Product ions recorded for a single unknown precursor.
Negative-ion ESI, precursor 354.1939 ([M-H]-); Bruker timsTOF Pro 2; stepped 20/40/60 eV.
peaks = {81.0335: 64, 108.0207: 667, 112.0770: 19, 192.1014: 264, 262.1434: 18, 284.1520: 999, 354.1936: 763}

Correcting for [M-H]-, the parent compound comes out at 354.1939 + 1.0073 = 355.2012 Da.
formula_candidates=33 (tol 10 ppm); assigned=C19H25N5O2; error=+1.0 ppm; rdbe=10
Fragment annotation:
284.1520 C15H18N5O-, loss of C4H6O
108.0207 C4H2N3O-, loss of C15H22N2O
81.0335 C5H5O-, loss of C14H19N5O
Parts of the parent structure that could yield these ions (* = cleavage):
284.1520 *N1CCCC(C(=O)Nc2cnn(Cc3ccccn3)c2)C1
108.0207 *C(=O)Nc1cnn(*)c1
The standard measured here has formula C19H25N5O2 and structure CCCC(=O)N1CCCC(C(=O)Nc2cnn(Cc3ccccn3)c2)C1.
